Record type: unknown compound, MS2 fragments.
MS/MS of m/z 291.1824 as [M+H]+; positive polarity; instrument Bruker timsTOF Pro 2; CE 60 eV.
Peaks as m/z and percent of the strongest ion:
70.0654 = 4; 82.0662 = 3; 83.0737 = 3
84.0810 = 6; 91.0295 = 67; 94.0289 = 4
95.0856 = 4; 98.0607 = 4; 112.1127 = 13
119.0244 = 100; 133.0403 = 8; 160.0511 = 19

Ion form [M+H]+; neutral M computed as 291.1824 - 1.0073 = 290.1751.
Even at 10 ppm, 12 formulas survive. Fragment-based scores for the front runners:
C12H23FN4O3 -1.0 ppm, 16%
C13H27N2O3P -2.8 ppm, 16%
C15H22N4O2 +2.9 ppm, 100%
C10H23ClN8 +5.9 ppm, 70%
C8H19FN10O +8.2 ppm, 17%
Best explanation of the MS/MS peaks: C15H22N4O2 (+2.9 ppm, RDBE 7).
Reading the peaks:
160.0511 C8H6N3O+, loss of C7H17NO
133.0403 C7H5N2O+, loss of C8H18N2O
119.0244 C6H3N2O+, loss of C9H20N2O
112.1127 C7H14N+, loss of C8H9N3O2
95.0856 C7H11+, loss of C8H12N4O2
91.0295 C5H3N2+, loss of C10H20N2O2
84.0810 C5H10N+, loss of C10H13N3O2
Bond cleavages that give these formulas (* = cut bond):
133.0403 *c1cccc(C(=O)NC)n1
112.1127 *N1CCCCCCC1
95.0856 *CCCCCCC*
91.0295 *Nc1cccc(*)n1
The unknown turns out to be N-[6-(methylcarbamoyl)pyridin-2-yl]azocane-1-carboxamide; its formula is C15H22N4O2 and its SMILES is CNC(=O)c1cccc(NC(=O)N2CCCCCCC2)n1.
